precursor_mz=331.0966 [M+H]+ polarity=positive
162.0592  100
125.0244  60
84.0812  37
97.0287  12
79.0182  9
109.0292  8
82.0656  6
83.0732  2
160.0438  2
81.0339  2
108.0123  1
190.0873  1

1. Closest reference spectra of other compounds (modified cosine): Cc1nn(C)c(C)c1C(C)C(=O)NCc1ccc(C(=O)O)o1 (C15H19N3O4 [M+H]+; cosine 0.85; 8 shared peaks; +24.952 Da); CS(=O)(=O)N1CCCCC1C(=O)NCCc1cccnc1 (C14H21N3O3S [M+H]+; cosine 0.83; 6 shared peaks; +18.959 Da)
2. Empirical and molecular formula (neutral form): C13H18N2O6S
3. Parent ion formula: C13H19N2O6S+
4. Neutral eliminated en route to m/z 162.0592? C7H7NO4
5. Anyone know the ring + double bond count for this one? 6
6. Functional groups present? carboxylic acid; amide; sulfonamide; piperidine; furan
7. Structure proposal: CS(=O)(=O)N1CCCCC1C(=O)NCc1ccc(C(=O)O)o1
8. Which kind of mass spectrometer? Bruker timsTOF Pro 2
9. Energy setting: 40 eV
10. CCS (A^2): 171.2
